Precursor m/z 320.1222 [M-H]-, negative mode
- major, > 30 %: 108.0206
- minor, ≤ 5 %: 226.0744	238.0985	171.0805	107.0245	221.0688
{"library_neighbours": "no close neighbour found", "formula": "C16H17F2N3O2", "fragments": "108.0206 C4H2N3O-", "rdbe": "9", "name": "N-[1-(2,2-difluoroethyl)-1H-pyrazol-4-yl]-3-(oxolan-3-yl)benzamide", "smiles": "C1COCC1c1cccc(C(=O)Nc2cnn(CC(F)F)c2)c1", "instrument": "Bruker timsTOF Pro 2", "collision_energy": "60 eV"}
